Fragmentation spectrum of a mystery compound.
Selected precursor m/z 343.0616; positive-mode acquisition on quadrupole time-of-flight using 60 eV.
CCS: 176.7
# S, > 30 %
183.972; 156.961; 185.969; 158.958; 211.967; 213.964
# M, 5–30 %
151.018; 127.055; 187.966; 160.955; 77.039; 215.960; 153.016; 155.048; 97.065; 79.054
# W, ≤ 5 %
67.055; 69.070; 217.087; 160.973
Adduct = [M+H]+
Formula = C15H16Cl2N2O3
Smiles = O=C(NC1(CO)CCOCC1)c1[nH]c2ccc(Cl)cc2c1Cl
